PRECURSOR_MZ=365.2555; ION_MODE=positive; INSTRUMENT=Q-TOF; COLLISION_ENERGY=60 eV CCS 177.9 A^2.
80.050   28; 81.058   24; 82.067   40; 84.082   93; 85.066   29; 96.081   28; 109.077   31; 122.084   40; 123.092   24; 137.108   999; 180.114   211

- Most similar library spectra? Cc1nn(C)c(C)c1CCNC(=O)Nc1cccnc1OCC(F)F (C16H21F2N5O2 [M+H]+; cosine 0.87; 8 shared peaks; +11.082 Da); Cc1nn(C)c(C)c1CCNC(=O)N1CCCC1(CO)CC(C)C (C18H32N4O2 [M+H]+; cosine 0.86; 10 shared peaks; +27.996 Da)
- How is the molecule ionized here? [M+H]+
- Formula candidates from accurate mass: C19H32N4O3 (+2.1 ppm), C17H37N2O4P (-2.4 ppm), C24H32N2O (-8.9 ppm), C15H28N10O (+9.5 ppm); 21 CHNOPSFCl formulas within 10 ppm
- Neutral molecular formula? C19H32N4O3
- What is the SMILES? Cc1nn(C)c(C)c1CCNC(=O)N1CCC(OCC2CCCO2)CC1
